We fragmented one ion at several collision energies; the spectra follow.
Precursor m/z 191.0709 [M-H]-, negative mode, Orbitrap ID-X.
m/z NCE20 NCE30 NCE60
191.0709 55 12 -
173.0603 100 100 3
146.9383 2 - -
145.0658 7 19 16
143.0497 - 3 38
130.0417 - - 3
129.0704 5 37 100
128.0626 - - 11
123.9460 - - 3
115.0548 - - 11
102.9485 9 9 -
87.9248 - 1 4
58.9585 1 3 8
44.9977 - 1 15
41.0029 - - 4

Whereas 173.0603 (C11H9O2-) is the most intense fragment under gentle conditions, 129.0704 (C10H9-) prevails under harsh ones.
- Candidate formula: C11H12O3
- In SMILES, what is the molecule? O=C(O)C1(O)CCc2ccccc2C1
